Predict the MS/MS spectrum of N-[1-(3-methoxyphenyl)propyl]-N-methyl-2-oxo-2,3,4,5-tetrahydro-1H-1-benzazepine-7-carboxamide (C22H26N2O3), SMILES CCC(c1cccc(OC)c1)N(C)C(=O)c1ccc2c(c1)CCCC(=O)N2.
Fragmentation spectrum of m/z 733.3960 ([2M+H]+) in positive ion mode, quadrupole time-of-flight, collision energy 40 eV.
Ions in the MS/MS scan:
s >30%	149.0969 [C10H13O+],219.1137 [C12H15N2O2+]
m 5-30%	121.0659 [C8H9O+]
w <5%	220.1210 [C12H16N2O2+],361.1552
Ion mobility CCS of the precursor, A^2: 268.6
